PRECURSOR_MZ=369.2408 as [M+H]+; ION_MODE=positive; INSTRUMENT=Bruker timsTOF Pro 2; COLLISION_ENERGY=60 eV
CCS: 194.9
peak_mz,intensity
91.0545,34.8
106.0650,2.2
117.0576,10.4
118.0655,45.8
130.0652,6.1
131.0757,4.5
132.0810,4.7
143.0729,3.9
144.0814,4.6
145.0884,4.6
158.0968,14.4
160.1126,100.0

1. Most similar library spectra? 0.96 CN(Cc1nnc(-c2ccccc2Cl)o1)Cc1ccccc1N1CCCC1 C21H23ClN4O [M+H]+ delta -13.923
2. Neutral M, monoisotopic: 368.2325
3. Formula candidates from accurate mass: C20H28N6O (+2.9 ppm), C21H33FO4 (-7.5 ppm), C14H33FN6O2S (-9.4 ppm); 34 CHNOPSFCl formulas within 10 ppm
4. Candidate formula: C20H28N6O
5. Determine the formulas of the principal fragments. 160.1126 C11H14N+; 118.0655 C8H8N+; 91.0545 C7H7+
6. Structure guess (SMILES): CN(Cc1ccccc1N1CCCC1)C(=O)c1cn(C2CCNCC2)nn1
